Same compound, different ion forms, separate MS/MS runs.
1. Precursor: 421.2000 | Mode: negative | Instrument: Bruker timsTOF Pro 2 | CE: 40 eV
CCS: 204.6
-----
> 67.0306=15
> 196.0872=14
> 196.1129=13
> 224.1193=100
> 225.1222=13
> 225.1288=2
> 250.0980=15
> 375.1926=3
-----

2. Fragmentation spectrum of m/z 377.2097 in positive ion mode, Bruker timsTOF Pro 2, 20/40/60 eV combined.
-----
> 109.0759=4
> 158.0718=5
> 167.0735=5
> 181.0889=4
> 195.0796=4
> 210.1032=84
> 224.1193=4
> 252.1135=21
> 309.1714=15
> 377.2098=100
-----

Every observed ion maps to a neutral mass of 376.2018 from 421.2000 as [M+HCOO]-, 376.2024 from 377.2097 as [M+H]+.
Formula: C21H24N6O
Fragments: from the [M+HCOO]- precursor, 375.1926 C21H23N6O-; 250.0980 C15H12N3O-; 224.1193 C14H14N3-; 196.0872 C12H10N3-; 67.0306 C3H3N2-
Name: 3-{2,4-dimethylpyrimido[1,2-b]indazol-3-yl}-N-[1-(1H-pyrazol-1-yl)propan-2-yl]propanamide
Smiles: Cc1nc2c3ccccc3nn2c(C)c1CCC(=O)NC(C)Cn1cccn1
